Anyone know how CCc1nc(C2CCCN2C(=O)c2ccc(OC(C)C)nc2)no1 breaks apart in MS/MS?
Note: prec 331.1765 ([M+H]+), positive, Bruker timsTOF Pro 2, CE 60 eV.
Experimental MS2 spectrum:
66.035 4
70.066 20
94.029 56
122.024 100
Collision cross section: 183.9
